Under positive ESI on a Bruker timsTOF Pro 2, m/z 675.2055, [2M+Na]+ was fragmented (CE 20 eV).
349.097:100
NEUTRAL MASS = 326.1078
FORMULA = C15H16F2N2O4
PRECURSOR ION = C30H32F4N4NaO8+
